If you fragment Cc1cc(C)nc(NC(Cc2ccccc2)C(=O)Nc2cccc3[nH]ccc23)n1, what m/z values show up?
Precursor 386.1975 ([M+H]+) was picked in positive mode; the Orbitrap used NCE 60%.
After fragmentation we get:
Peak: 82.0648, Intensity: 3
Peak: 91.0539, Intensity: 3 "C7H7+"
Peak: 103.0539, Intensity: 5 "C8H7+"
Peak: 124.0866, Intensity: 6 "C6H10N3+"
Peak: 125.0706, Intensity: 3
Peak: 146.0598, Intensity: 3 "C9H8NO+"
Peak: 182.0838, Intensity: 4
Peak: 197.1071, Intensity: 28 "C13H13N2+"
Peak: 199.1228, Intensity: 4
Peak: 209.1074, Intensity: 6 "C14H13N2+"
Peak: 226.1338, Intensity: 100 "C14H16N3+"
